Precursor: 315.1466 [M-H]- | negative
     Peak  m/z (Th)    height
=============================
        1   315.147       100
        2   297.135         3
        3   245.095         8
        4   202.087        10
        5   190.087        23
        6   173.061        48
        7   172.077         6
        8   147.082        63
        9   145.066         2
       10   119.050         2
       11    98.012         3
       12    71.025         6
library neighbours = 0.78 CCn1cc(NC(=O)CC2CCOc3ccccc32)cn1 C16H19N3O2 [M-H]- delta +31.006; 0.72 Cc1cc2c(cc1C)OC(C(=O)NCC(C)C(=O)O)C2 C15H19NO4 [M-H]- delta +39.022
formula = C16H20N4O3
precursor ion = C16H19N4O3-
fragments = 202.087 C12H12NO2-, 190.087 C11H12NO2-, 173.061 C11H9O2-, 172.077 C11H10NO-, 147.082 C10H11O-, 71.025 C2H3N2O-
smiles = CN(C)c1noc(CNC(=O)CC2CCOc3ccccc32)n1
instrument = Bruker timsTOF Pro 2
collision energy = 20 eV
ccs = 182.5
